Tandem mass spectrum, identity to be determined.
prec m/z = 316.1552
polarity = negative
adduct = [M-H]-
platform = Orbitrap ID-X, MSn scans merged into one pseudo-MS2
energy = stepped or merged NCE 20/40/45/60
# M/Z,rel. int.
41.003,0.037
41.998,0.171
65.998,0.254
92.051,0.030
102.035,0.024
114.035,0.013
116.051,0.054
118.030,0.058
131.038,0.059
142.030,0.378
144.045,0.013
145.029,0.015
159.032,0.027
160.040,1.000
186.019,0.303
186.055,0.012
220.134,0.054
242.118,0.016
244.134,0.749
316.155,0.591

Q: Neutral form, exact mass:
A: 317.1627
Q: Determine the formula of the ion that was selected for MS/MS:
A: C18H22NO4-
Q: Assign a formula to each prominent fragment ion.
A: 244.134 C15H18NO2-, 186.019 C10H4NO3-, 160.040 C9H6NO2-, 142.030 C9H4NO-, 41.998 CNO-
Q: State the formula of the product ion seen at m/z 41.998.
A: CNO-
Q: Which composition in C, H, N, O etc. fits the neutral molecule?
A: C18H23NO4
Q: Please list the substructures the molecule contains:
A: ester, benzene ring, pyridine
Q: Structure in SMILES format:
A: CCCCCCn1c(=O)c(C(=O)OCC)c(O)c2ccccc21
